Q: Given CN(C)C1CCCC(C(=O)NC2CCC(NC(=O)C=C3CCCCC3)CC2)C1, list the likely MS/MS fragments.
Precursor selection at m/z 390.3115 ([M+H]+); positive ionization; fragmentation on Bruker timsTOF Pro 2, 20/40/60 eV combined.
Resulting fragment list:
Intense [above 30% of base peak]: 390.313,345.255,220.171,123.081
Moderate [5-30%]: 206.155,140.108,126.092,81.070
Faint [below 5%]: 98.097,154.123,95.086,79.055,83.086
CCS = 197.9
